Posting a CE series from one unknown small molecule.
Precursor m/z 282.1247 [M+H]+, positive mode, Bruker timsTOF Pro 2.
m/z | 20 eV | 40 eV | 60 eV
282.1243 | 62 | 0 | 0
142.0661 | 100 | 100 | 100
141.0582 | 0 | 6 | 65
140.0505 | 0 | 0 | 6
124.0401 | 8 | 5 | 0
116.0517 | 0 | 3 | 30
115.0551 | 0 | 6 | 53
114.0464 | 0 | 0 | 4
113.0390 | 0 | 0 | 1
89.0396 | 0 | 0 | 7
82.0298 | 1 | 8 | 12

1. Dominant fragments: 142.0661 C10H8N+, 141.0582 C10H7N+, 82.0298 C4H4NO+
2. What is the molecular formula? C16H15N3O2
3. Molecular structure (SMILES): Cc1noc(C)c1C(=O)NCc1cccc2cccnc12
